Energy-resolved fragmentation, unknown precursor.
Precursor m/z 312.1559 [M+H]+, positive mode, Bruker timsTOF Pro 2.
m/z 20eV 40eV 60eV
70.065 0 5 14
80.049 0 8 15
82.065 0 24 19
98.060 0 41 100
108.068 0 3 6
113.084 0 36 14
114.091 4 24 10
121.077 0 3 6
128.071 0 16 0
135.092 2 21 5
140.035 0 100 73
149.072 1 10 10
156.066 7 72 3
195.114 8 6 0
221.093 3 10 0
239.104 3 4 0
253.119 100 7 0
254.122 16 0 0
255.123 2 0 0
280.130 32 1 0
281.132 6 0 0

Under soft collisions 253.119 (C12H17N2O4+) leads; under hard collisions 98.060 (C5H8NO+) leads.
1. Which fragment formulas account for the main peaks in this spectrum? 280.130 C13H18N3O4+; 253.119 C12H17N2O4+; 221.093 C11H13N2O3+; 156.066 C7H10NO3+; 140.035 C6H6NO3+; 128.071 C6H10NO2+; 114.091 C6H12NO+; 113.084 C6H11NO+
2. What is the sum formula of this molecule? C14H21N3O5
3. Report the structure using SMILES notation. CNC(=O)C1(COC)CCCN1C(=O)c1cc(COC)on1
